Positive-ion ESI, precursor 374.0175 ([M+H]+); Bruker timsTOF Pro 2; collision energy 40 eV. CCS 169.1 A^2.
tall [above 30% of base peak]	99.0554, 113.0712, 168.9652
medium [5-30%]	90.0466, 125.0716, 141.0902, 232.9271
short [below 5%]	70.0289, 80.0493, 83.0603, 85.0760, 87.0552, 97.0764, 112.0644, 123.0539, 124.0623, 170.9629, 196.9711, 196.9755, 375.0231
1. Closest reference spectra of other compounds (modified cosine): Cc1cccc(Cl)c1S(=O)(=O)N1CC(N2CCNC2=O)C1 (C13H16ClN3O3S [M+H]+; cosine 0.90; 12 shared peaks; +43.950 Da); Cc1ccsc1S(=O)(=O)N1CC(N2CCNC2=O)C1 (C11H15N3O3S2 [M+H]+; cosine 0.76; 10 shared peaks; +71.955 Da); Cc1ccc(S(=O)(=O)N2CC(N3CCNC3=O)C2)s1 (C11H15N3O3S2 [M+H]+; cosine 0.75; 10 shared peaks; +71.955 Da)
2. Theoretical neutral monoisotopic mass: 373.0096
3. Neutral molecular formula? C13H16BrN3O3S
4. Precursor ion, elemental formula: C13H17BrN3O3S+
5. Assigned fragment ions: 232.9271 C7H6BrO2S+; 168.9652 C7H6Br+; 125.0716 C6H9N2O+; 113.0712 C5H9N2O+; 99.0554 C4H7N2O+
6. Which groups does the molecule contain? sulfonamide, urea, benzene ring, aryl bromide
7. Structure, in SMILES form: Cc1cccc(S(=O)(=O)N2CC(N3CCNC3=O)C2)c1Br
